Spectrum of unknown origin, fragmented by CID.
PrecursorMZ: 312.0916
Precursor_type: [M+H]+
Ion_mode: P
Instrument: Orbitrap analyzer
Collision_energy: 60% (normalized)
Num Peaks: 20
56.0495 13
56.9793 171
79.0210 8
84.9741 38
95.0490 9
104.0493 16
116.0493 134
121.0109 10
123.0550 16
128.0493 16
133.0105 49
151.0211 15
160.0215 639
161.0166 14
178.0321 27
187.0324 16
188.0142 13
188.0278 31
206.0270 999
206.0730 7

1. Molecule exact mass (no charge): 311.0841
2. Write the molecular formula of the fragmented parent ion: C15H14N5OS+
3. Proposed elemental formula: C15H13N5OS
4. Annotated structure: O=C(c1csc(-c2ccccc2)n1)N1CC(n2nccn2)C1
